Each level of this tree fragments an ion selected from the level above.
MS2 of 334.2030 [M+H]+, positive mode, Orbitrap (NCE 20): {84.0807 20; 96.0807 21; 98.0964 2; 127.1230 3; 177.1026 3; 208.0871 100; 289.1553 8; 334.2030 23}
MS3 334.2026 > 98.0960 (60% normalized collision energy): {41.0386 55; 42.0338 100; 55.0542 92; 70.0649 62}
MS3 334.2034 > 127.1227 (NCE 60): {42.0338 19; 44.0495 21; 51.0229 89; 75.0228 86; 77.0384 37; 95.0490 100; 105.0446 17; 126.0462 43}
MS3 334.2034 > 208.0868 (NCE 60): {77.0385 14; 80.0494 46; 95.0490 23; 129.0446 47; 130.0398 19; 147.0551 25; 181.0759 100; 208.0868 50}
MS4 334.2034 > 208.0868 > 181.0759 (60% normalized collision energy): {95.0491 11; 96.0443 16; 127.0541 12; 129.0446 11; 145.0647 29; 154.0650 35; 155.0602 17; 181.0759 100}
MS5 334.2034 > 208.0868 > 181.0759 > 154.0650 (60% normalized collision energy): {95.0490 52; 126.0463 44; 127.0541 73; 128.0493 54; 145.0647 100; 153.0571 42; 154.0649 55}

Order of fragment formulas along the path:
C20H24N5+ -(C14H12N4)-> C6H12N+
C20H24N5+ -(C13H9N3)-> C7H15N2+
C20H24N5+ -(C7H14N2)-> C13H10N3+ -(CHN)-> C12H9N2+ -(CHN)-> C11H8N+
Question: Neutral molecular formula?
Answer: C20H23N5
Question: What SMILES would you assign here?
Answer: CN1CCC(CN(C)c2nc(-c3cccnc3)nc3ccccc23)C1
